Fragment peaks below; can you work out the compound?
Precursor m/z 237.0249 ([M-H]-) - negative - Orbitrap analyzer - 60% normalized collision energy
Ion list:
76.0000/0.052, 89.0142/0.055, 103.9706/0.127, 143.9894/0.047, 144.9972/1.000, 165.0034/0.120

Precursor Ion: C8H8ClF2N2O2-
Fragments: 165.0034 C5H4ClF2N2-; 144.9972 C5H3ClFN2-
Formula: C8H9ClF2N2O2
Smiles: Cc1c(Cl)c(C(F)F)nn1C(C)C(=O)O
Name: 2-[4-chloro-3-(difluoromethyl)-5-methyl-1H-pyrazol-1-yl]propanoic acid
